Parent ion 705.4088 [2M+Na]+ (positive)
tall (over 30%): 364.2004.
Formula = C20H27N3O2
Rdbe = 9
Instrument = Bruker timsTOF Pro 2
Collision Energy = 20 eV
Ccs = 264.2
